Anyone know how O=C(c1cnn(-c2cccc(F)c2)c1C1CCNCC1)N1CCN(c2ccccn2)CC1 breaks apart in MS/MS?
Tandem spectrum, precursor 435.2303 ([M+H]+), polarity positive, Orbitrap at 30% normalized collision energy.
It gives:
121.0759 3 C7H9N2+
164.1182 33 C9H14N3+
175.0667 3 C10H8FN2+
227.0982 19 C14H12FN2+
254.1090 5 C15H13FN3+
272.1198 100 C15H15FN3O+
435.2306 5 C24H28FN6O+
